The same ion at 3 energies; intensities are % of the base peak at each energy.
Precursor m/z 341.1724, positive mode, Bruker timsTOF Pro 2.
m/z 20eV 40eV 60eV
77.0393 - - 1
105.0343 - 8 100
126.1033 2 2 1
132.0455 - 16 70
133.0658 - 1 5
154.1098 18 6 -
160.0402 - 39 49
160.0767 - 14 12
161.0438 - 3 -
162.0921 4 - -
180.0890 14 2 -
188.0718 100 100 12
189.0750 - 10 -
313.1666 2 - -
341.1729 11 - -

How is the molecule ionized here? [M+H]+. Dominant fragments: 188.0718 C11H10NO2+; 180.0890 C7H10N5O+; 160.0767 C10H10NO+; 160.0402 C9H6NO2+; 154.1098 C6H12N5+; 132.0455 C8H6NO+. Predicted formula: C17H20N6O2. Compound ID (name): 6-ethoxy-2-[3-(1H-1,2,3,4-tetrazol-5-yl)piperidine-1-carbonyl]-1H-indole. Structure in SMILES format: CCOc1ccc2cc(C(=O)N3CCCC(c4nnn[nH]4)C3)[nH]c2c1.
